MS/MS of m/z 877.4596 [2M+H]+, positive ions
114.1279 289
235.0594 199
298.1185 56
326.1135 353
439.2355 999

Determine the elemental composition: C24H30N4O4. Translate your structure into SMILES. CC1CCCC(C)N1C(=O)Cn1nc2c(cc1=O)CN(C(=O)OCc1ccccc1)CC2. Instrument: Bruker timsTOF Pro 2. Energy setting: stepped 20/40/60 eV. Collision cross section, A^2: 292.2.
